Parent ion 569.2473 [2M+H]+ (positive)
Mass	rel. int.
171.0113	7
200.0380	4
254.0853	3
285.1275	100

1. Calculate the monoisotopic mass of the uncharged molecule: 284.1195
2. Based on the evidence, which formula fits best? C13H20N2O3S
3. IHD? 5
4. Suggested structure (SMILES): CNCC1CCN(S(=O)(=O)c2ccccc2OC)C1
5. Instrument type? Bruker timsTOF Pro 2
6. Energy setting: 20/40/60 eV combined
7. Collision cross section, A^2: 225.8
